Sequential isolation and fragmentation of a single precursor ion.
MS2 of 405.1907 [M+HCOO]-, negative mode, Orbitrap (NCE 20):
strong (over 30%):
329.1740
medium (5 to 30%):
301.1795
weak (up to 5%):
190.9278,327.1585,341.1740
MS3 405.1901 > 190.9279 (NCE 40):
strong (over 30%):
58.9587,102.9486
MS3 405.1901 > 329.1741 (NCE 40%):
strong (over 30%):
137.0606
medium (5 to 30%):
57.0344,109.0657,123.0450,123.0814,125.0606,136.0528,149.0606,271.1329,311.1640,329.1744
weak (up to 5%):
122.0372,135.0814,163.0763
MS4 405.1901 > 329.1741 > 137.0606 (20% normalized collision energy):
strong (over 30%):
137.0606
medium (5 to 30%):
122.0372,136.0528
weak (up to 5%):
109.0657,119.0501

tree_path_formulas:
C22H29O7- -(C2H4O3)-> C20H25O4- -(C12H16O2)-> C8H9O2-
Formula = C21H28O5
Class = Hydroxysteroids
Np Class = Terpenoids / Steroids
Smiles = CC12CCC(=O)C=C1CCC1C2C(=O)CC2(C)C1CCC2(O)C(=O)CO
Name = cortisone
